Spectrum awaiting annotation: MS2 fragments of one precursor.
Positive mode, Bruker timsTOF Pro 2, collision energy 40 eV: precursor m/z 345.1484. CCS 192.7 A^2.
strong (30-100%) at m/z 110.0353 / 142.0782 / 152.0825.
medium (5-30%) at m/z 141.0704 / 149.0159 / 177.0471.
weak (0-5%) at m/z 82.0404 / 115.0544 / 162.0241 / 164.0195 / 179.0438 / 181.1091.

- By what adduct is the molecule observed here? [M+H]+
- State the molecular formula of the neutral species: C18H21ClN4O
- Substructures: urea, benzene ring, pyrazole, aryl chloride
- Connectivity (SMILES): CC(C)n1ccc(NC(=O)N2CC=C(c3cccc(Cl)c3)CC2)n1
